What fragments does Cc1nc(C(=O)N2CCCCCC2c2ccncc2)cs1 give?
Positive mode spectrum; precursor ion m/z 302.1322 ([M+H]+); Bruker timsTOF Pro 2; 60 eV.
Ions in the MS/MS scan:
79.042 (34), 80.050 (45), 93.058 (50), 98.007 (26), 104.050 (16), 105.045 (17), 106.066 (67), 107.064 (40), 117.058 (18), 118.066 (24), 119.066 (15), 120.081 (15), 121.076 (19), 126.001 (99), 130.066 (25), 132.074 (39), 133.077 (100), 147.093 (60), 175.124 (25), 176.130 (19)
